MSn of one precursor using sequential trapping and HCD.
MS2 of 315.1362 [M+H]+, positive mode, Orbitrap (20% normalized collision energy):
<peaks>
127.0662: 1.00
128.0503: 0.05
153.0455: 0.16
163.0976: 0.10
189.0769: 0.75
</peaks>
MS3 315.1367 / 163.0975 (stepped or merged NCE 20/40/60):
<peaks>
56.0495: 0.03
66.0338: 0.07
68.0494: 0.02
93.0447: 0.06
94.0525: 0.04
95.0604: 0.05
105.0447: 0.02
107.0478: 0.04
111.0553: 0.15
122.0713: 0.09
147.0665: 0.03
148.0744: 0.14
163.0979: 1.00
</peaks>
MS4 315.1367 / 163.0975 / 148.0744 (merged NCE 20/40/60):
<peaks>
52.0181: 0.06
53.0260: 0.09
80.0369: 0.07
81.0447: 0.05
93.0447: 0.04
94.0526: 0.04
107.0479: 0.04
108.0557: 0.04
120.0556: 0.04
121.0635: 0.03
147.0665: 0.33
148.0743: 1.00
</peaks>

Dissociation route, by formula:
C15H16FN6O+, minus C7H5FN2O gives C8H11N4+, minus CH3 gives C7H8N4+
Question: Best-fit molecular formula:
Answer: C15H15FN6O
Question: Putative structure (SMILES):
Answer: Cc1nn(C)c2ncc(NC(=O)NCc3ncccc3F)cc12
